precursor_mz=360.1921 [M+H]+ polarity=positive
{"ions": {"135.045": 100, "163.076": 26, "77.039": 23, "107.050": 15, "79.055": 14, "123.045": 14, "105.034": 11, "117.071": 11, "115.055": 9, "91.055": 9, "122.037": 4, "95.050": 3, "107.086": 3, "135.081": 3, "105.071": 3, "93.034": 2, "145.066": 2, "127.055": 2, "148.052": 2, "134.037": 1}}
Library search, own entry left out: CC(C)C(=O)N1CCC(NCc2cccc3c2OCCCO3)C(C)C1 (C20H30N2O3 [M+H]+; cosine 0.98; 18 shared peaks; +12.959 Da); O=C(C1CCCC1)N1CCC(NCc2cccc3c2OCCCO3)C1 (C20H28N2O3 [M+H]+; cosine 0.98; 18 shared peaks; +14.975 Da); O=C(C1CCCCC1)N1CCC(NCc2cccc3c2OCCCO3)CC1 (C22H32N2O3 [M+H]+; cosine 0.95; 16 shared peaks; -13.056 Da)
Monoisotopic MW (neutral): 359.1845
Possible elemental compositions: C19H25N3O4 (+0.9 ppm), C13H31Cl2N5O2 (-1.8 ppm), C12H30FN5O2S2 (+6.5 ppm), C12H30N3O7P (+7.5 ppm); 49 CHNOPSFCl formulas within 10 ppm
Formula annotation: C19H25N3O4
Give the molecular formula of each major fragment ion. 163.076 C10H11O2+; 135.045 C8H7O2+; 123.045 C7H7O2+; 117.071 C9H9+; 107.050 C7H7O+; 105.034 C7H5O+; 79.055 C6H7+; 77.039 C6H5+
Write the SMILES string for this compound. Cc1noc(CC2(O)CCCN(Cc3cccc4c3OCCCO4)C2)n1
MS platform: Bruker timsTOF Pro 2
CE: 60 eV
CCS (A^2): 180.8
